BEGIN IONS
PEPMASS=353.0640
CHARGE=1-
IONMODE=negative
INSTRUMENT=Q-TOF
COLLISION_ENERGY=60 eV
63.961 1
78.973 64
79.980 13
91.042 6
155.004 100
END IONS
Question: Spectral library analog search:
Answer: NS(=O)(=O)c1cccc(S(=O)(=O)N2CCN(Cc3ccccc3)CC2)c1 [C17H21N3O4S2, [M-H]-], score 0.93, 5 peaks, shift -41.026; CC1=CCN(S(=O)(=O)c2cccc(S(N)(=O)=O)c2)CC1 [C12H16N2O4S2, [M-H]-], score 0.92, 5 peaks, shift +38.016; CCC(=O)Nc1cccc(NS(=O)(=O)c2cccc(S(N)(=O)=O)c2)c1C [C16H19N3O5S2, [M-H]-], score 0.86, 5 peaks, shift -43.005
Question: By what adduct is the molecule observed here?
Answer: [M-H]-
Question: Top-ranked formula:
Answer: C15H18N2O4S2
Question: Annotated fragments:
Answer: 155.004 C6H5NO2S-; 79.980 H2NO2S-; 78.973 HNO2S-
Question: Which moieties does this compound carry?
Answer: aniline nitrogen, sulfonamide, benzene ring
Question: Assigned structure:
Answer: CCc1cccc(C)c1NS(=O)(=O)c1cccc(S(N)(=O)=O)c1
